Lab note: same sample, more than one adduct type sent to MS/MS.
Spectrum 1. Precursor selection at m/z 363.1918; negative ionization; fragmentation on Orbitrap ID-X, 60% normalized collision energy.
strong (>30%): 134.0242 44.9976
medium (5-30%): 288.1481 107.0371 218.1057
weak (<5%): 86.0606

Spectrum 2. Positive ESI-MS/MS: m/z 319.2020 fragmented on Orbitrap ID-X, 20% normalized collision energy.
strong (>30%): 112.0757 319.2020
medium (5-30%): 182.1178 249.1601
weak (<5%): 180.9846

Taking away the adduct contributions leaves 318.1936 from 363.1918 as [M+HCOO]-; 318.1947 from 319.2020 as [M+H]+.
FORMULA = C18H26N2O3
FRAGMENTS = from the [M+H]+ precursor, 249.1601 C14H21N2O2+, 182.1178 C10H16NO2+, 112.0757 C6H10NO+
SMILES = CCCC(=O)N1CCC(C(=O)Nc2ccc(OCC)cc2)CC1
